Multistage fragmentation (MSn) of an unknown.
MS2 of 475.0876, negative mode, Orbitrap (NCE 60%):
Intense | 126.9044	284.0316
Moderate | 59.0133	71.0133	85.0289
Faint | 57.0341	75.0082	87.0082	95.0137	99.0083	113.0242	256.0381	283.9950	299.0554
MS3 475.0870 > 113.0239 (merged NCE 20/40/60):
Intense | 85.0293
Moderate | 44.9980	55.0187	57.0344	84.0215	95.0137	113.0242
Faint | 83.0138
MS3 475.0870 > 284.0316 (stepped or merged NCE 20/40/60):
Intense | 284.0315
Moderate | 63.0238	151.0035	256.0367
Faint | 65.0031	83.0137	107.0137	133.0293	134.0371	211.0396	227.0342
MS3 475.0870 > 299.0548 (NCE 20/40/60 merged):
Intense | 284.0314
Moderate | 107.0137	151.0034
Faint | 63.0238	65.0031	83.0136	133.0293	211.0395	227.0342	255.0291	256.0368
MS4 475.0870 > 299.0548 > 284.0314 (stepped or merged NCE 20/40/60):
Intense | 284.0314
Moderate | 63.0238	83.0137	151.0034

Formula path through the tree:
C22H19O12- -(C17H14O9)-> C5H5O3-
C22H19O12- -(C7H11O6)-> C15H8O6-
C22H19O12- -(C6H8O6)-> C16H11O6- -(CH3)-> C15H8O6-
{"adduct": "[M-H]-", "formula": "C22H20O12", "name": "DiosMetin 7-O-beta-D-Glucuronide", "smiles": "COc1ccc(-c2cc(=O)c3c(O)cc(OC4OC(C(=O)O)C(O)C(O)C4O)cc3o2)cc1O"}
